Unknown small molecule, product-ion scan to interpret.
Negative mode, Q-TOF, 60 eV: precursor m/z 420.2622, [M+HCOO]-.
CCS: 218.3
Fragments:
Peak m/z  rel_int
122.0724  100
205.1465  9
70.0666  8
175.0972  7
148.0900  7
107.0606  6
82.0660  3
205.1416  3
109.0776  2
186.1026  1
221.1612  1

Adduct [M+HCOO]- -> M = 420.2622 - 44.9982 = 375.2640 Da
Got 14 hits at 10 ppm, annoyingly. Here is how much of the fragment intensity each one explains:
C17H34FN5O3 -1.5 ppm, 97%
C20H33N5O2 +1.5 ppm, 100%
C18H38N3O3P -2.9 ppm, 99%
C15H31F2N9 -8.1 ppm, 95%
C20H38FNO2S +8.7 ppm, 98%
Formula C20H33N5O2 matches the most product ion signal (+1.5 ppm, 7 rings plus double bonds).
Annotated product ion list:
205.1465 C11H17N4-, loss of C10H17NO4
122.0724 C6H8N3-, loss of C15H26N2O4
107.0606 C6H7N2-, loss of C15H27N3O4
82.0660 C5H8N-, loss of C16H26N4O4
70.0666 C4H8N-, loss of C17H26N4O4
Substructure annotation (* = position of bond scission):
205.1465 *NC1CCN(c2cc(C)nc(C)n2)CC1
122.0724 *N(*)c1cc(C)nc(C)n1
107.0606 *c1cc(C)nc(C)n1
82.0660 *C1CCN(*)CC1
All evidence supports C20H33N5O2 with the connectivity Cc1cc(N2CCC(NC(=O)NC3CC(C)(C)OC3(C)C)CC2)nc(C)n1.
